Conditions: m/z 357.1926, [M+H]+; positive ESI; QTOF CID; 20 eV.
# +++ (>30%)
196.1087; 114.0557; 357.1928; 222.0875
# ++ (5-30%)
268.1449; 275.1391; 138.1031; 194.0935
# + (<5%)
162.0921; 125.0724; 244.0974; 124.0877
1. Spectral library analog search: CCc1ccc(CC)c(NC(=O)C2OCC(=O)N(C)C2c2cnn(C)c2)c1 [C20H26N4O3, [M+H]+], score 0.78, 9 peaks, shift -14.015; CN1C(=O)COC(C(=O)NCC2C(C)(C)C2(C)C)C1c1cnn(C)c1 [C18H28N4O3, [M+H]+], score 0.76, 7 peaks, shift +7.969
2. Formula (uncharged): C19H24N4O3
3. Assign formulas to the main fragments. 275.1391 C15H19N2O3+, 268.1449 C16H18N3O+, 222.0875 C10H12N3O3+, 196.1087 C9H14N3O2+, 194.0935 C9H12N3O2+, 162.0921 C10H12NO+, 138.1031 C7H12N3+, 114.0557 C5H8NO2+
4. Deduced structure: CCc1cc(NC(=O)C2OCC(=O)N(C)C2c2cnn(C)c2)ccc1C
